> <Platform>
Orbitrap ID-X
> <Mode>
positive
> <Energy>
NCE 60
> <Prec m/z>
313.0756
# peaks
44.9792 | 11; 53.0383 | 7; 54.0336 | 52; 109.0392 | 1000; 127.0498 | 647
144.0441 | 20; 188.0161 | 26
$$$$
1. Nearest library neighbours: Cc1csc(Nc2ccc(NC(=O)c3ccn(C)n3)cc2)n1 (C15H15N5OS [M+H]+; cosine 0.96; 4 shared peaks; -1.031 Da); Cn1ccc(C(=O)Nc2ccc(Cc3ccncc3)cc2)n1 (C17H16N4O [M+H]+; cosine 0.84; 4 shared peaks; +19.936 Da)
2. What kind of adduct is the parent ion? [M+H]+
3. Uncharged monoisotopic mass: 312.0681
4. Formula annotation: C15H12N4O2S
5. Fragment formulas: 109.0392 C5H5N2O+
6. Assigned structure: Cn1ccc(C(=O)Nc2nc3c(s2)COc2ccccc2-3)n1
